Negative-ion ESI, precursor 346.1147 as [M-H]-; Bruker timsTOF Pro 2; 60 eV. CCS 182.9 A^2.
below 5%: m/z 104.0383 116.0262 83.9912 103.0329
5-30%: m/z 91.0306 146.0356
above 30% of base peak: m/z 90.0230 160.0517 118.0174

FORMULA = C16H18FN5OS
GROUPS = amide, tertiary amine, nitrile, pyrrolidine, thiazole
SMILES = CN(CC1CC(F)CN1Cc1nccs1)C(=O)c1c[nH]c(C#N)c1
